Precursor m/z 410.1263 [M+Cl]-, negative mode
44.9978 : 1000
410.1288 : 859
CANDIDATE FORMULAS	C17H21F4N3O2 (-0.2 ppm), C16H26ClN3O5 (+2.1 ppm), C20H20F3N3O (+2.8 ppm), C10H18F5N9O (+3.9 ppm); 43 CHNOPSFCl formulas within 5 ppm
FORMULA	C17H21F4N3O2
SMILES	CC(=O)NCC1CCN(C(=O)NCc2ccc(F)cc2C(F)(F)F)CC1
INSTRUMENT	Orbitrap ID-X
COLLISION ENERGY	NCE 15/20/60 merged
